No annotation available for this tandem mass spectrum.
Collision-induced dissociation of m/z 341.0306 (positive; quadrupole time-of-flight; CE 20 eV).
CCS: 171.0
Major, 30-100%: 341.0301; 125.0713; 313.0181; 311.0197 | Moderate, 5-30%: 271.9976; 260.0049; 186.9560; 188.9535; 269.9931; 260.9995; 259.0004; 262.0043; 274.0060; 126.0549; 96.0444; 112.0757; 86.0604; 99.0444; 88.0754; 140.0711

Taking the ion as [M+H]+, the neutral mass is 341.0306 - 1.0073 = 340.0233 Da.
Elemental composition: C14H14BrFN2O2, +3.1 ppm, RDBE 8.
Top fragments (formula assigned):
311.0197 C13H13BrFN2O+, loss of formaldehyde (CH2O)
269.9931 C11H10BrFNO+, loss of C3H5NO
259.0004 C10H11BrFNO+, loss of C4H4NO
186.9560 C7H5BrF+, loss of C7H10N2O2
125.0713 C6H9N2O+, loss of C8H6BrFO
Likely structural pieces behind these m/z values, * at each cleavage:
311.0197 *CN(Cc1ccon1)CC(*)c1ccc(F)c(Br)c1
269.9931 *CN1CCOC(c2ccc(F)c(Br)c2)C1
259.0004 *N1CCOC(c2ccc(F)c(Br)c2)C1
186.9560 *C(*)c1ccc(F)c(Br)c1
Formula C14H14BrFN2O2 - structure Fc1ccc(C2CN(Cc3ccon3)CCO2)cc1Br.
